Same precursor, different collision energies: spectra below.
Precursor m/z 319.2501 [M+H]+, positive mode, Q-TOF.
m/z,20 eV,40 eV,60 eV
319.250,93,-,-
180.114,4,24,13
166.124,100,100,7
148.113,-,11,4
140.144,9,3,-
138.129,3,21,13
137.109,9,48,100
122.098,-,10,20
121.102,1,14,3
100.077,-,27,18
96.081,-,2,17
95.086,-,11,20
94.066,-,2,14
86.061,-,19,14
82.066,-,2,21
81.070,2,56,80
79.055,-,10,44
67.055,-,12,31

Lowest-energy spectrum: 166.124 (C10H16NO+) on top. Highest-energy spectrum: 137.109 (C8H13N2+) on top.
{"fragments": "180.114 C9H14N3O+, 166.124 C10H16NO+, 148.113 C10H14N+, 138.129 C9H16N+, 137.109 C8H13N2+, 122.098 C8H12N+, 121.102 C9H13+, 100.077 C5H10NO+", "formula": "C18H30N4O", "name": "2-cyclopentyl-N-[2-(1,3,5-trimethyl-1H-pyrazol-4-yl)ethyl]pyrrolidine-1-carboxamide", "smiles": "Cc1nn(C)c(C)c1CCNC(=O)N1CCCC1C1CCCC1"}
